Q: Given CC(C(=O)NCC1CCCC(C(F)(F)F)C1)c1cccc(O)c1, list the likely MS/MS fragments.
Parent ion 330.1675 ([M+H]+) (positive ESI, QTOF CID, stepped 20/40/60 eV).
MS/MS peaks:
Intense (above 30% of base peak): [121.065 / 330.169]
Moderate (5-30%): [77.039 / 91.055 / 93.071 / 103.055 / 182.115]
Collision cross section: 178.5
